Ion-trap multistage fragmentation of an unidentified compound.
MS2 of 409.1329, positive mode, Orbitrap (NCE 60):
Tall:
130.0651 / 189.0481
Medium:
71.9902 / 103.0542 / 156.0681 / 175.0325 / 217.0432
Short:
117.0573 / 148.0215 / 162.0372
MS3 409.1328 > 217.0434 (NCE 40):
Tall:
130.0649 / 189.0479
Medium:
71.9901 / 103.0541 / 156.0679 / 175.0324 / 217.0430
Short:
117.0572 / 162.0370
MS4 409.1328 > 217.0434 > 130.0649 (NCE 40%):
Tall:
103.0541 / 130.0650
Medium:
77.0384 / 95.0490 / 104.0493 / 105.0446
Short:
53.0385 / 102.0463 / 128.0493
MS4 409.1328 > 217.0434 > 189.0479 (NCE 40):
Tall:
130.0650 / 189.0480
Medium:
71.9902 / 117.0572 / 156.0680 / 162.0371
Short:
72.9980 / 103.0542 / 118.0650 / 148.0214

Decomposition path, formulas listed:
C21H21N4O3S+ -(C10H12N2O2)-> C11H9N2OS+ -(CO)-> C10H9N2S+
Which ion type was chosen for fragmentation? [M+H]+
Proposed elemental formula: C21H20N4O3S
Deduced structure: CCOc1ccc(-c2noc(CSc3nccn3-c3ccccc3)n2)cc1OC
